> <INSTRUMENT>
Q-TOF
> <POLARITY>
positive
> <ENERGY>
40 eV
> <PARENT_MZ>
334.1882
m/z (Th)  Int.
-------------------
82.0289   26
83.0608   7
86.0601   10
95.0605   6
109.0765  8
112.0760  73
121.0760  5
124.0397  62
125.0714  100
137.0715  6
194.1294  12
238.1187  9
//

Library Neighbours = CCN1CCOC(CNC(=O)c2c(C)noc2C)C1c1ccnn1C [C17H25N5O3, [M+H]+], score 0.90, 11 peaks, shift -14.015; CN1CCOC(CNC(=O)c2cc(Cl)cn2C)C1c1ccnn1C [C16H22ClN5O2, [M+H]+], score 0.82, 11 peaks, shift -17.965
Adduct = [M+H]+
Formula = C16H23N5O3
Fragments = 238.1187 C11H16N3O3+, 194.1294 C10H16N3O+, 125.0714 C6H9N2O+, 124.0397 C6H6NO2+, 112.0760 C6H10NO+, 109.0765 C6H9N2+, 86.0601 C4H8NO+, 82.0289 C4H4NO+
Rdbe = 8
Groups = amide; tertiary amine; morpholine; pyrazole
Smiles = Cc1noc(C)c1C(=O)NCC1OCCN(C)C1c1ccnn1C
